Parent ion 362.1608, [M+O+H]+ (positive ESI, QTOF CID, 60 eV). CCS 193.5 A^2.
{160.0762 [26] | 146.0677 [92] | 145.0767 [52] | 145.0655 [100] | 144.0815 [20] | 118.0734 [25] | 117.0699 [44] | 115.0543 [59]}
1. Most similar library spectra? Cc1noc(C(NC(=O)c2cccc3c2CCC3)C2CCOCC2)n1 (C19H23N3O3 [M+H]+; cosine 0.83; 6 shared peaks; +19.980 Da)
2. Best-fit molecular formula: C20H19N5O
3. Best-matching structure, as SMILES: O=C(c1ccc2c(c1)CCC2)N1CCn2c(nnc2-c2cccnc2)C1
